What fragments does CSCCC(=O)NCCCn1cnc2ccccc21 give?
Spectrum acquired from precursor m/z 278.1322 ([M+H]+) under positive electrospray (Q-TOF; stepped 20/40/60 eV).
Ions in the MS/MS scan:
over 30%:
75.0263,160.0797
5 to 30%:
103.0213,112.0761,162.0761,278.1324
up to 5%:
84.0445,102.0373,119.0606,132.0481
CCS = 163.8
